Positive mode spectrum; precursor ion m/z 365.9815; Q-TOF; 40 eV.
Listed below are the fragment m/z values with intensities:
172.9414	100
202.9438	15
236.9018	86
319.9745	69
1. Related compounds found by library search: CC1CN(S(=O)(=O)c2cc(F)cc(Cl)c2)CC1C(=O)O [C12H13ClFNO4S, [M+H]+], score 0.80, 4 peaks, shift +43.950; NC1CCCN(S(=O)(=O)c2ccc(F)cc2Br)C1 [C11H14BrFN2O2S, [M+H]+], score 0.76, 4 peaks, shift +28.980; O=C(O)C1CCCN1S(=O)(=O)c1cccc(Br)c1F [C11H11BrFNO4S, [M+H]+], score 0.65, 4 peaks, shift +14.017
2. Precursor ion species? [M+H]+
3. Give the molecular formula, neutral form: C12H13BrFNO4S
4. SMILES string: O=C(O)C1CCCN(S(=O)(=O)c2cccc(Br)c2F)C1
